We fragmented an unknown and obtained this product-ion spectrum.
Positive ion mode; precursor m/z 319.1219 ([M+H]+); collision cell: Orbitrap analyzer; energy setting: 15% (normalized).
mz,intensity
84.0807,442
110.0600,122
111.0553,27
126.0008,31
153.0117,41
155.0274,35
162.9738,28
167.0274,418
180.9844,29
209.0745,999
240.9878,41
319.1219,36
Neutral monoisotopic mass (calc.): 318.1150
Formula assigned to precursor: C15H19N4O2S+
Major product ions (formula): 209.0745 C10H13N2OS+, 167.0274 C7H7N2OS+, 84.0807 C5H10N+
Suggest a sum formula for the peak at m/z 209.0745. C10H13N2OS+
What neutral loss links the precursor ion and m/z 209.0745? C5H6N2O
Class-specific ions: 84.0807 = tetrahydropyridinium (piperidine type)
Empirical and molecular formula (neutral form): C15H18N4O2S
Hydrogen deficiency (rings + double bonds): 9
Present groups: urea; piperidine; thiophene
Structure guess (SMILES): Cc1ccc(OC2CCN(C(=O)Nc3cccs3)CC2)nn1
